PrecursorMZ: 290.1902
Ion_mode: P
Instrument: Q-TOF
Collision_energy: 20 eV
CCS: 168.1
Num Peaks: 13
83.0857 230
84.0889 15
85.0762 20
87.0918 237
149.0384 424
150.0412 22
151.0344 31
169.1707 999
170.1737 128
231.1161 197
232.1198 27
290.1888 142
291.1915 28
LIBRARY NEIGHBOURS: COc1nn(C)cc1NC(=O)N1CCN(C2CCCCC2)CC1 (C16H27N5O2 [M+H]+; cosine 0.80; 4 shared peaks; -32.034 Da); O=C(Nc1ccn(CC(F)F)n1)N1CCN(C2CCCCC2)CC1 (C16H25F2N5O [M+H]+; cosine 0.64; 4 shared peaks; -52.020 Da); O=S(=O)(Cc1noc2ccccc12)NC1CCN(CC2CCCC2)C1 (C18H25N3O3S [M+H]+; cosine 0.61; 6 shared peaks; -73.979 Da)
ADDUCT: [M+H]+
FORMULA: C13H27N3O2S
PRECURSOR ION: C13H28N3O2S+
FRAGMENTS: 169.1707 C10H21N2+; 87.0918 C4H11N2+; 83.0857 C6H11+
SMILES: CCC1CC1CN1CCN(S(=O)(=O)NC(C)C)CC1
NAME: rac-4-{[(1R,2R)-2-ethylcyclopropyl]methyl}-N-(propan-2-yl)piperazine-1-sulfonamide
